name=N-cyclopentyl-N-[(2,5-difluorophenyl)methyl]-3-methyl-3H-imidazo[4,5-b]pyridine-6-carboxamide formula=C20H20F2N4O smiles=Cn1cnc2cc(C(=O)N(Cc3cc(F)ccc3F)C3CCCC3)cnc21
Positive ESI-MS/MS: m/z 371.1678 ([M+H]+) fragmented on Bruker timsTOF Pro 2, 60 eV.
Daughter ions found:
(133.064 1.00)
(159.067 0.21)
(132.056 0.19)
(127.036 0.18)
(162.067 0.13)
(303.105 0.13)
(215.093 0.10)
(201.078 0.08)
(160.051 0.07)
(189.078 0.06)
(177.078 0.04)
(93.045 0.04)
(301.089 0.03)
(92.037 0.03)
(106.053 0.03)
(84.081 0.02)
(160.087 0.02)
